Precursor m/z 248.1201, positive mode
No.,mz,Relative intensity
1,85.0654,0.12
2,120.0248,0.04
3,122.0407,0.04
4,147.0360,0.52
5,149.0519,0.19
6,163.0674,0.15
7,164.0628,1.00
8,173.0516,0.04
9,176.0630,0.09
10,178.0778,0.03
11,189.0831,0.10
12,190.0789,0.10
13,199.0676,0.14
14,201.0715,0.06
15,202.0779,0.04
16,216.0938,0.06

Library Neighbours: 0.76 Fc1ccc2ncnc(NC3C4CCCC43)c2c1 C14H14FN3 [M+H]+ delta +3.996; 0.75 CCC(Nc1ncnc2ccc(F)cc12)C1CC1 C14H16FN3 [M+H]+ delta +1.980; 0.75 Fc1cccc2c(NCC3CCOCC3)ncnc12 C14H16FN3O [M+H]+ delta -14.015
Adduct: [M+H]+
Formula: C13H14FN3O
Smiles: COC1(C)CC1Nc1ncnc2ccc(F)cc12
Instrument: Bruker timsTOF Pro 2
Collision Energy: 40 eV
